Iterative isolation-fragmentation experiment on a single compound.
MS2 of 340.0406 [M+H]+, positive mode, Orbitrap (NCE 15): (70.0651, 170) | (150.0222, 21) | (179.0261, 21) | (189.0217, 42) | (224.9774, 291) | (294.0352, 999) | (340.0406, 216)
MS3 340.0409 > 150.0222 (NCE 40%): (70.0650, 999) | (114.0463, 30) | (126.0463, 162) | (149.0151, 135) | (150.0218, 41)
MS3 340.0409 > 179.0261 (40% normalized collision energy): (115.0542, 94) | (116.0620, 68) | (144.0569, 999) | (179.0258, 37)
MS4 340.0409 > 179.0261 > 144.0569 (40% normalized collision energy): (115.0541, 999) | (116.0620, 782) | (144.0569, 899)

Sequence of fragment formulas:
C15H15ClNO4S+ -(C11H7ClO)-> C4H8NO3S+
Question: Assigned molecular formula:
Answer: C15H14ClNO4S
Question: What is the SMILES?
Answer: O=C(O)C1CCCN1S(=O)(=O)c1cccc2cccc(Cl)c12
